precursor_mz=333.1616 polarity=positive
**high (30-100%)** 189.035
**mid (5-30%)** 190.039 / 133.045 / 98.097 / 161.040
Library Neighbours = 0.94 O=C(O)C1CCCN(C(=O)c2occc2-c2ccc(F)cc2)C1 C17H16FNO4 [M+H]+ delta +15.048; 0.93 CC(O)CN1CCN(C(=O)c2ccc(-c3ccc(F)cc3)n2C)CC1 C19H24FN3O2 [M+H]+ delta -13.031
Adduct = [M+H]+
Neutral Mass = 332.1536
Formula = C18H21FN2O3
Fragments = 189.035 C11H6FO2+, 161.040 C10H6FO+, 133.045 C9H6F+, 98.097 C6H12N+
Groups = amide; alcohol; tertiary amine; benzene ring; pyrrolidine; furan; aryl fluoride
Smiles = CN(C)CC1(O)CCN(C(=O)c2occc2-c2ccc(F)cc2)C1
Instrument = Bruker timsTOF Pro 2
Collision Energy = 40 eV
Ccs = 171.9
